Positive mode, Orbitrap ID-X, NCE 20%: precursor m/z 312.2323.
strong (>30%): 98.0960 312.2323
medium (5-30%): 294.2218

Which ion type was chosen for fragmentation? [M+H]+
Elemental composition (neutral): C21H29NO
Assigned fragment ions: 294.2218 C21H28N+, 98.0960 C6H12N+
Structural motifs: alcohol, tertiary amine, benzene ring, piperidine
Structure, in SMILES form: OC(CCN1CCCCC1)(c1ccccc1)C1CC2C=CC1C2
Name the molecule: biperiden
